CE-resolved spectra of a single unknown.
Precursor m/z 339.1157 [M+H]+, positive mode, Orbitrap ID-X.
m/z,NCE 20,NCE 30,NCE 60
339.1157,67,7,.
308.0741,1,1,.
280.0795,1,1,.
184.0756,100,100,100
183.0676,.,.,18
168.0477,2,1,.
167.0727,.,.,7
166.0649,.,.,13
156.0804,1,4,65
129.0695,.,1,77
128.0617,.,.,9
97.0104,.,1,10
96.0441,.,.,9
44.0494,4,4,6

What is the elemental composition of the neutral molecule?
C19H18N2O2S
Candidate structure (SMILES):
CN(Cc1cccnc1Oc1ccccc1)C(=O)Cc1cccs1
Identify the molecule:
N-METHYL-N-[(2-PHENOXYPYRIDIN-3-YL)METHYL]-2-(THIOPHEN-2-YL)ACETAMIDE
